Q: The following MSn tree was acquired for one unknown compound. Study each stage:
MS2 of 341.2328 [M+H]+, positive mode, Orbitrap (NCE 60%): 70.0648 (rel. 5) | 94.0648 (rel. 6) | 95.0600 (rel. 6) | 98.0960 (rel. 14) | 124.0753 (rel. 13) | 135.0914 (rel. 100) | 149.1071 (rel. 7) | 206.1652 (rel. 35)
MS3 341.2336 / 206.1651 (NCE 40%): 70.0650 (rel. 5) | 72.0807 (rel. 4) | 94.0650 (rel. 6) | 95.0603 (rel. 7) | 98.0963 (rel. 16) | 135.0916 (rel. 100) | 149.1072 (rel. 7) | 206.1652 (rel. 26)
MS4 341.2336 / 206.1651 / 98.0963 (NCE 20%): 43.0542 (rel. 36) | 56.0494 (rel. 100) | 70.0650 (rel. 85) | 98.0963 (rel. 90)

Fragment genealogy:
C20H29N4O+, minus C8H9NO gives C12H20N3+, minus C6H8N2 gives C6H12N+
1. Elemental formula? C20H28N4O
2. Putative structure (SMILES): CCC(C(=O)Nc1ccc(C)cc1)N1CCC(c2ccn(C)n2)CC1
